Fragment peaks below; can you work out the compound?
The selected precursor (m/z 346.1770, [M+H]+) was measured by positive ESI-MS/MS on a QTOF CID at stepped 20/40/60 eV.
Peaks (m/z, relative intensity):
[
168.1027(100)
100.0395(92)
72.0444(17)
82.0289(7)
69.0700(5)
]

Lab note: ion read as [M+H]+, so M = 346.1770 - 1.0073 = 345.1697 Da.
48 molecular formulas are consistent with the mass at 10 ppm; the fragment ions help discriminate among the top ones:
C11H23N9O2S +0.5 ppm, 100%
C15H24FN3O5 -0.8 ppm, 100%
C16H28NO5P -2.3 ppm, 100%
C18H23N3O4 +2.5 ppm, 100%
C17H28ClNO4 -2.8 ppm, 100%
Fragment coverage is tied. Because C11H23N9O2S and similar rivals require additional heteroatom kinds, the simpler C18H23N3O4 is chosen (+2.5 ppm; RDBE 9).
Diagnostic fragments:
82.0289 C4H4NO+, loss of C14H20N2O3
72.0444 C3H6NO+, loss of C15H18N2O3
69.0700 C5H9+, loss of C13H15N3O4
Top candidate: N-cyclopentyl-3-[3-(3,4-dimethoxyphenyl)-1,2,4-oxadiazol-5-yl]propanamide, C18H23N3O4, SMILES COc1ccc(-c2noc(CCC(=O)NC3CCCC3)n2)cc1OC
Some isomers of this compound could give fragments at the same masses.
